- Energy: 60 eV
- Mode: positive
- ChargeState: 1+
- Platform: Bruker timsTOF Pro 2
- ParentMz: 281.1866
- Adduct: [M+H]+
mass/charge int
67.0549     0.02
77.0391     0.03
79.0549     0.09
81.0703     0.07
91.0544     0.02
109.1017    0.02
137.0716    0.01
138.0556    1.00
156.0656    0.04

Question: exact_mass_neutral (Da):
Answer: 280.1787
Question: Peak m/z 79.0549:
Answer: C6H7+
Question: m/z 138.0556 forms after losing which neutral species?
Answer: C8H17NO
Question: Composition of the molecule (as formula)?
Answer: C15H24N2O3
Question: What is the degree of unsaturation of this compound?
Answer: 5
Question: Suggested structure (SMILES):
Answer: C1CCCCC(CO)C1NC(=O)c1cc(C(C)C)on1
Question: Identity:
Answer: N-[2-(hydroxymethyl)cycloheptyl]-5-(propan-2-yl)-1,2-oxazole-3-carboxamide
